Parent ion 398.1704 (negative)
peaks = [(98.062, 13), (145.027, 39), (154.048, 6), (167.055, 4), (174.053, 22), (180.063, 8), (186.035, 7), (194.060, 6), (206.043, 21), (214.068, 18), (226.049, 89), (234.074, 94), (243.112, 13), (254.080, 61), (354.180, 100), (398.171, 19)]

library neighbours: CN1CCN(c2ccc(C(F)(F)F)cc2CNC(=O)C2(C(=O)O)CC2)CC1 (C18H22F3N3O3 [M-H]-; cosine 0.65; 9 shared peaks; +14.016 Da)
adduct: [M-H]-
candidate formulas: C19H24F3N3O3 (+1.8 ppm), C9H25F4N9O2S (-2.8 ppm), C22H23F2N3O2 (+4.6 ppm); 90 CHNOPSFCl formulas within 10 ppm
formula: C19H24F3N3O3
fragments: 354.180 C18H23F3N3O-; 254.080 C13H11F3NO-; 243.112 C12H14F3N2-; 234.074 C13H10F2NO-; 226.049 C11H7F3NO-; 174.053 C8H7F3N-; 145.027 C7H4F3-; 98.062 C5H8NO-
neutral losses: CO2 (carbon dioxide) to 354.180
name: 1-({[2-(4-methylpiperazin-1-yl)-5-(trifluoromethyl)phenyl]methyl}carbamoyl)cyclobutane-1-carboxylic acid
smiles: CN1CCN(c2ccc(C(F)(F)F)cc2CNC(=O)C2(C(=O)O)CCC2)CC1
instrument: Bruker timsTOF Pro 2
collision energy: 20/40/60 eV combined
ccs: 193.2
